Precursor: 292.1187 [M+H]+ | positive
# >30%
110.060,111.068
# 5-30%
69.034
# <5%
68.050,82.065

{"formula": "C15H17NO5", "fragments": "111.068 C6H9NO+; 110.060 C6H8NO+; 68.050 C4H6N+", "smiles": "COC(=O)c1ccc(OCc2nc(C)c(C)o2)c(OC)c1", "name": "methyl 4-[(4,5-dimethyl-1,3-oxazol-2-yl)methoxy]-3-methoxybenzoate", "instrument": "Bruker timsTOF Pro 2", "collision_energy": "40 eV", "ccs": "167.3"}
